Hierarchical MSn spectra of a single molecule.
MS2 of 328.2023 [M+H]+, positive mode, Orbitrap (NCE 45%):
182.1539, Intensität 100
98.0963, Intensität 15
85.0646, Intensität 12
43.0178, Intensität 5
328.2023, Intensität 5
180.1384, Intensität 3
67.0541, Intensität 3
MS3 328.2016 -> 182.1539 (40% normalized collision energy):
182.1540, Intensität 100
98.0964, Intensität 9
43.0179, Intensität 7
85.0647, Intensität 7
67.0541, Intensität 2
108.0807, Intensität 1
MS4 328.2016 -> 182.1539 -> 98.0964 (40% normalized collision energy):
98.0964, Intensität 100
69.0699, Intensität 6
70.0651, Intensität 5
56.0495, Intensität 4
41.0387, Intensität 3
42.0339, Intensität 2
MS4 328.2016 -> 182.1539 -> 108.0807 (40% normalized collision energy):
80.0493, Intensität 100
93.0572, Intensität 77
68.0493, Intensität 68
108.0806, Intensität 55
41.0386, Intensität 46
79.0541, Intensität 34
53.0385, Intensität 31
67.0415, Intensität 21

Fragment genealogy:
C19H26N3O2+ -(C8H6N2O)-> C11H20NO+ -(C5H8O)-> C6H12N+
C19H26N3O2+ -(C8H6N2O)-> C11H20NO+ -(C4H10O)-> C7H10N+
Question: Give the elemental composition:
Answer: C19H25N3O2
Question: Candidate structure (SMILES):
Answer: O=c1c2ccccc2ncn1CC1CCN(CC2CCCO2)CC1
